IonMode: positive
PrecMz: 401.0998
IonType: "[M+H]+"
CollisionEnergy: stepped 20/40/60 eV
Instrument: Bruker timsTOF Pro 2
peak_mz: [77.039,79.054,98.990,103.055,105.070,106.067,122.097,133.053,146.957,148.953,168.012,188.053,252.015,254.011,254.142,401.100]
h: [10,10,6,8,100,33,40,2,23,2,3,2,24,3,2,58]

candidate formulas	C18H20ClF2N2O2P (+1.6 ppm), C20H20N2O3S2 (+2.5 ppm), C23H11F3N4 (-2.6 ppm), C11H18ClF5N4O4 (-2.9 ppm), C10H22ClN8O3PS (-9.1 ppm); 214 CHNOPSFCl formulas within 10 ppm
formula	C20H20N2O3S2
rdbe	12
smiles	O=C(Cc1ccc(NS(=O)(=O)c2cccs2)cc1)NCCc1ccccc1
name	N-(2-phenylethyl)-2-[4-(thiophene-2-sulfonamido)phenyl]acetamide
